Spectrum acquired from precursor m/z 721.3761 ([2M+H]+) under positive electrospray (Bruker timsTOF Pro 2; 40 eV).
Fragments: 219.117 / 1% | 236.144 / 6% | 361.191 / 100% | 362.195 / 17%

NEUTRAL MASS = 360.1838
FORMULA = C23H24N2O2
FRAGMENTS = 361.191 C23H25N2O2+, 236.144 C17H18N+
SMILES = O=C1CCCC(C(=O)NCC2CC3c4ccccc4C2c2ccccc23)N1
